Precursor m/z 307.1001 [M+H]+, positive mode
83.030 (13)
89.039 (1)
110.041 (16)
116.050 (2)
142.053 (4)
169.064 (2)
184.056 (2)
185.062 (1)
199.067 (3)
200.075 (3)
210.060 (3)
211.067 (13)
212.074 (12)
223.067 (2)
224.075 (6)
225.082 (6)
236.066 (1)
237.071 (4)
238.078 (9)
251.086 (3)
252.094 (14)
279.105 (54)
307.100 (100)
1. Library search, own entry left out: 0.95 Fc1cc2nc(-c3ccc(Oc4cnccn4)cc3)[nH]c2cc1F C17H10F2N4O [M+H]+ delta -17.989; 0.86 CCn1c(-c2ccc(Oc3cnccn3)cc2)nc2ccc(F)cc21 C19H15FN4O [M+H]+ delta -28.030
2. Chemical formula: C17H11FN4O
3. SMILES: c1cc(Oc2cnccn2)ccc1-c1nc2ccc(F)cc2[nH]1
4. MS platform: Bruker timsTOF Pro 2
5. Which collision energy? stepped 20/40/60 eV
6. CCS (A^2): 176.0
